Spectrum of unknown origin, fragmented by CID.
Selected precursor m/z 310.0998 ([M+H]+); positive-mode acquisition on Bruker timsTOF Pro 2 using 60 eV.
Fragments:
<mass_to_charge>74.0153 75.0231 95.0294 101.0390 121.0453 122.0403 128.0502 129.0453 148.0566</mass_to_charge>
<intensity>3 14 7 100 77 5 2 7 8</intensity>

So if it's [M+H]+, the molecule itself is 310.0998 - 1.0073 = 309.0925 Da.
Of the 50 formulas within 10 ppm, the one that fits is C17H12FN3O2 (+3.8 ppm, RDBE 13).
Product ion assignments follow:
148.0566 C9H7FN+, loss of C8H6N2O2
129.0453 C8H5N2+, loss of C9H8FNO2
95.0294 C6H4F+, loss of C11H9N3O2
75.0231 C6H3+, loss of C11H10FN3O2
Matched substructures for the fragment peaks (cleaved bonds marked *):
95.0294 *c1cccc(F)c1
75.0231 *c1cccc(*)c1
We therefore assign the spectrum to Cc1ccn(Cc2coc(-c3cccc(F)c3)n2)c(=O)c1C#N, a compound of formula C17H12FN3O2.
